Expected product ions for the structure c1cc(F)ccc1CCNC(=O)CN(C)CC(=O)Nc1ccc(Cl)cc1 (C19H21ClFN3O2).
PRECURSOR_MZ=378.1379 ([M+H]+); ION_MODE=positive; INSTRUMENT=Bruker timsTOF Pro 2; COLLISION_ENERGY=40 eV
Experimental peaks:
[103.0547, 2] [123.0609, 53] [140.0267, 28] [152.0876, 100] [173.0599, 2] [211.0638, 7] [223.1248, 17]
